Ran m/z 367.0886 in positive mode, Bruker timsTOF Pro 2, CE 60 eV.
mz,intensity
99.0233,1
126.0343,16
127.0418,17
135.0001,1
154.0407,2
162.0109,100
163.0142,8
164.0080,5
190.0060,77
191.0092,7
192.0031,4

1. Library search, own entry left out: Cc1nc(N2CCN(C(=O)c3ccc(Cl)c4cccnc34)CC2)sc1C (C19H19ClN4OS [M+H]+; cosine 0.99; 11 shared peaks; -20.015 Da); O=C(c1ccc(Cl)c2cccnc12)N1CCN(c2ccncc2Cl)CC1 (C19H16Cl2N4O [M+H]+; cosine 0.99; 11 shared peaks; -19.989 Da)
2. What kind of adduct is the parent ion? [M+H]+
3. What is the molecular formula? C17H19ClN2O3S
4. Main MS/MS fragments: 190.0060 C10H5ClNO+, 162.0109 C9H5ClN+, 126.0343 C9H4N+
5. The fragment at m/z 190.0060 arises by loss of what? C7H15NO2S
6. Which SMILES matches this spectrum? CC1(C)CCN(C(=O)c2ccc(Cl)c3cccnc23)CCS1(=O)=O
